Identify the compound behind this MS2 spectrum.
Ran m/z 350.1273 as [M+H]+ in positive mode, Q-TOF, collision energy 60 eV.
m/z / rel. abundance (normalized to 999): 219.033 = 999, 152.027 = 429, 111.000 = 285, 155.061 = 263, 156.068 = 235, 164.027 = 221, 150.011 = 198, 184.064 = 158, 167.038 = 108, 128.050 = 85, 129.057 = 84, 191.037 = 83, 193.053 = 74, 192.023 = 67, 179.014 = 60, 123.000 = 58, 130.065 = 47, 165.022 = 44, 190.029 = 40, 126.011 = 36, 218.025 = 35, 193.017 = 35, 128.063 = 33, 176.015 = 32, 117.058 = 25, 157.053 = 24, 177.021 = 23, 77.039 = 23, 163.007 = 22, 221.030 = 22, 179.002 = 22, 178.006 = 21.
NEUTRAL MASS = 349.1193
PRECURSOR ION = C17H21ClN3O3+
FRAGMENTS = 219.033 C11H8ClN2O+, 193.053 C10H10ClN2+, 191.037 C10H8ClN2+, 156.068 C10H8N2+, 155.061 C10H7N2+, 111.000 C6H4Cl+
DIAGNOSTIC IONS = 77.039 = phenyl
FORMULA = C17H20ClN3O3
RDBE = 9
GROUPS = amide; alcohol; benzene ring; pyrazole; aryl chloride
SMILES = n1(-c2cccc(Cl)c2)ncc(C(=O)NC2(CO)CCOCC2)c1C
